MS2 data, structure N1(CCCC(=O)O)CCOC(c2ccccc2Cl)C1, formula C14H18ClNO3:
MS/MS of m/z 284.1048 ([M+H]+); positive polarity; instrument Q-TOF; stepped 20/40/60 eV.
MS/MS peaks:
strong (>30%): 284.1055
medium (5-30%): 87.0443 103.0543 118.0653 119.0731 125.0154 130.0653 144.0811 154.0423 166.0421 198.0685
weak (<5%): 77.0386 91.0545 112.0764 115.0544 117.0576 128.0622 139.0311 180.0582
CCS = 161.8
